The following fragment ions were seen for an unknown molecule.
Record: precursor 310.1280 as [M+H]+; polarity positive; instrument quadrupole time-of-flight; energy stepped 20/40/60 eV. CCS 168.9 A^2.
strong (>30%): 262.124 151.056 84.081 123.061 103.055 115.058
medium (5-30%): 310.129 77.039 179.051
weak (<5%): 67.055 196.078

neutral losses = CH4S (methanethiol) to 262.124
formula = C16H20FNO2S
smiles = CSC1(CNC(=O)C2COc3cc(F)ccc3C2)CCC1
